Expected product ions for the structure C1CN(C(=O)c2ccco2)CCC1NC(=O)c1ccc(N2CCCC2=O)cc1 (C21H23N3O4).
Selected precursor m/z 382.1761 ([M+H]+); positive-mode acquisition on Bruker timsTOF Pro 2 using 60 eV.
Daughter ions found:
95.0134	7	C5H3O2+
104.0500	8	C7H6N+
115.0547	7	C9H7+
117.0579	9	C8H7N+
120.0452	14	C7H6NO+
132.0454	13	C8H6NO+
160.0764	59	C10H10NO+
188.0714	100	C11H10NO2+
